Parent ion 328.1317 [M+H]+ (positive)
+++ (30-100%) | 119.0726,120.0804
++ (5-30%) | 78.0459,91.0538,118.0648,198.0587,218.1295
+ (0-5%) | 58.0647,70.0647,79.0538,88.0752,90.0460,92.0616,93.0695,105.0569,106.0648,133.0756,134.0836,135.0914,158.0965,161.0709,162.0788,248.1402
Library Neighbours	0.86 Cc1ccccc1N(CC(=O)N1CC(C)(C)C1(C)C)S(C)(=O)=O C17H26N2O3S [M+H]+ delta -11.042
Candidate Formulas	C9H22ClN7O2S (0.0 ppm), C17H18ClN5 (-2.0 ppm), C14H21N3O4S (-2.6 ppm), C10H14F5N7 (+4.1 ppm); 26 CHNOPSFCl formulas within 5 ppm
Formula	C14H21N3O4S
Fragments	120.0804 C8H10N+, 119.0726 C8H9N+, 78.0459 C6H6+
Smiles	CN(c1cccc(CNC(=O)NC2(C)COC2)c1)S(C)(=O)=O
Instrument	Orbitrap ID-X
Collision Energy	60% (normalized)
